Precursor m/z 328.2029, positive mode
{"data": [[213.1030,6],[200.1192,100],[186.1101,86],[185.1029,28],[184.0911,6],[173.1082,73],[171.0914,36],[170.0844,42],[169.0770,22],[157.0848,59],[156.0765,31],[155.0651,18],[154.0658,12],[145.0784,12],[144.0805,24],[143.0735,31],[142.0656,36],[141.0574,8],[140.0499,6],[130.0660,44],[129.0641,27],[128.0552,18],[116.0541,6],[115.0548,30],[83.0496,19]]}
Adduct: [M+H]+
Candidate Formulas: C10H27FN7O2P (+2.6 ppm), C9H26FN9OS (-2.7 ppm), C19H25N3O2 (+2.9 ppm), C16H29ClF3N (+4.8 ppm); 27 CHNOPSFCl formulas within 10 ppm
Formula: C19H25N3O2
Fragments: 200.1192 C12H14N3+; 173.1082 C11H13N2+; 170.0844 C11H10N2+; 142.0656 C10H8N+; 130.0660 C9H8N+
Smiles: CN(C)c1cc(CNC(=O)CC2CCOCC2)c2ccccc2n1
Instrument: Bruker timsTOF Pro 2
Collision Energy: 60 eV
Ccs: 179.2
